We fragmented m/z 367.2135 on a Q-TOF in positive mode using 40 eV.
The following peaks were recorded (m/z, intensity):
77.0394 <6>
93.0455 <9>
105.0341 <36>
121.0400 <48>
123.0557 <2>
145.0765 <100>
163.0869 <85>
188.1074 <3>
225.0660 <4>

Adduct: [M+H]+
So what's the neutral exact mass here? 366.2056
Ion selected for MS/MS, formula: C21H27N4O2+
What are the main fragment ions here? 163.0869 C9H11N2O+; 145.0765 C9H9N2+; 121.0400 C6H5N2O+
Propose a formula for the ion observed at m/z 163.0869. C9H11N2O+
To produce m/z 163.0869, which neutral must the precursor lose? C12H16N2O
What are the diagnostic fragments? 105.0341 = benzoyl, 77.0394 = phenyl
Formula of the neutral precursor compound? C21H26N4O2
What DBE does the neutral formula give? 11
Functional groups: amide; aniline nitrogen; benzene ring; pyridine; piperidine
Structure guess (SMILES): CC(C)Nc1ncccc1C(=O)NC1CCN(C(=O)c2ccccc2)CC1
